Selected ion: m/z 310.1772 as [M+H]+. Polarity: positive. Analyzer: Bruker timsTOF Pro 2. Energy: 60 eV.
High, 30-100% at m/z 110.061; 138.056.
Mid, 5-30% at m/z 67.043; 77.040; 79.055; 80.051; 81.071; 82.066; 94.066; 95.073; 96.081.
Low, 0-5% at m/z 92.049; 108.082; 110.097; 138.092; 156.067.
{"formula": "C15H23N3O4", "name": "2-[3-hydroxy-1-(2-propyl-1,3-oxazole-4-carbonyl)piperidin-3-yl]-N-methylacetamide", "smiles": "CCCc1nc(C(=O)N2CCCC(O)(CC(=O)NC)C2)co1"}
